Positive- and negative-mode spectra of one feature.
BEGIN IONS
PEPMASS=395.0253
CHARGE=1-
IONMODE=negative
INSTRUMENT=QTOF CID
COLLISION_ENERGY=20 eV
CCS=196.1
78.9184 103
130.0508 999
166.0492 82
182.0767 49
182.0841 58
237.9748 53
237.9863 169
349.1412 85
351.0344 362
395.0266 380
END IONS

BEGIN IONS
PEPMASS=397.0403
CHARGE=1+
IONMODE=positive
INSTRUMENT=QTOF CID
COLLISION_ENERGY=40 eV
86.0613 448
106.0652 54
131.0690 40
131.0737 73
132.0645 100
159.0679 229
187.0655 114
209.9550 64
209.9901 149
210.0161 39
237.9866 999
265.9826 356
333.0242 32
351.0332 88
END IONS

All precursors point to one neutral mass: 396.0326 from 395.0253 as [M-H]-, 396.0330 from 397.0403 as [M+H]+.
{"formula": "C16H17BrN2O5", "fragments": "from the [M+H]+ precursor, 265.9826 C11H9BrNO2+, 237.9866 C10H9BrNO+, 209.9901 C9H9BrN+, 159.0679 C10H9NO+, 86.0613 C4H8NO+", "smiles": "O=C(O)C1COCCN1C(=O)C1CCN(c2ccccc2Br)C1=O"}
